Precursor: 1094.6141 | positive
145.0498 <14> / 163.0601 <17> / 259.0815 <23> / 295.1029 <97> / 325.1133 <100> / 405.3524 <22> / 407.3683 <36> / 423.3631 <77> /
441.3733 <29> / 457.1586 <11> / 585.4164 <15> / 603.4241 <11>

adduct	[M+NH4]+
neutral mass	1076.5767
formula	C53H88O22
fragments	585.4164 C36H57O6+, 325.1133 C12H21O10+, 295.1029 C11H19O9+, 259.0815 C11H15O7+, 163.0601 C6H11O5+
class	Lipids and lipid-like molecules > Prenol lipids > Terpene glycosides
np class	Terpenoids / Triterpenoids
smiles	C1CC2(COC3OC(CO)C(O)C(O)C3O)C(O)CC3(C)C(=CCC4C5(C)CCC(OC6OC(COC7OC(COC8OCC(O)C(O)C8O)C(O)C(O)C7O)C(O)C(O)C6O)C(C)(C)C5CCC43C)C2CC1(C)C
reported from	Gymnema sylvestre
instrument	Orbitrap ID-X
collision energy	NCE 15%
